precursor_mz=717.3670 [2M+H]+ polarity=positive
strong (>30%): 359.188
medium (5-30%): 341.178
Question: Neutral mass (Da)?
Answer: 358.1805
Question: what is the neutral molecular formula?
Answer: C19H23FN4O2
Question: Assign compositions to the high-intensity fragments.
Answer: 359.188 C19H24FN4O2+; 341.178 C19H22FN4O+
Question: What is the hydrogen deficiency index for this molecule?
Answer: 10
Question: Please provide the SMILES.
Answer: Cn1cnnc1C1CC(O)C(CNC(=O)C2(c3ccc(F)cc3)CC2)C1
Question: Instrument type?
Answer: Bruker timsTOF Pro 2
Question: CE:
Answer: 40 eV
Question: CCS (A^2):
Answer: 265.9
